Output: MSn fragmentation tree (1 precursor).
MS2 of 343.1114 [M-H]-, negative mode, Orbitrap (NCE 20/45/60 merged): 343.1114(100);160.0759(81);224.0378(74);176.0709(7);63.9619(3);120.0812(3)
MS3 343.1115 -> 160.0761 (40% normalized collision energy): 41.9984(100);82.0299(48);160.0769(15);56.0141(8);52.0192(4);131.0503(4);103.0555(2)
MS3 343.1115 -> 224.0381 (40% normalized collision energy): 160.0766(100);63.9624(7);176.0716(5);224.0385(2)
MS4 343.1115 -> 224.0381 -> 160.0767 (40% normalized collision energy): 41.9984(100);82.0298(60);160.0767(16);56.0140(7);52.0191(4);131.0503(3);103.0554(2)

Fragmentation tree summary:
C18H19N2O3S- -(C8H9NO2S)-> C10H10NO-
C18H19N2O3S- -(C8H9N)-> C10H10NO3S- -(O2S)-> C10H10NO-
Question: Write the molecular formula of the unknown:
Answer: C18H20N2O3S
Question: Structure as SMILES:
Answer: Cc1cccc(C)c1NS(=O)(=O)c1ccc(C2CNC(=O)C2)cc1
